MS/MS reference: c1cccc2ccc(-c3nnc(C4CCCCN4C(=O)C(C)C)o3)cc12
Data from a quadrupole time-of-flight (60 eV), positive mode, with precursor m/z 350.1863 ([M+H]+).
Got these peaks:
84.080 (100, C5H10N+), 109.076 (3, C6H9N2+), 127.054 (19, C10H7+), 154.065 (3), 155.050 (39), 197.071 (8, C12H9N2O+)
Ion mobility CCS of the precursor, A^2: 189.0
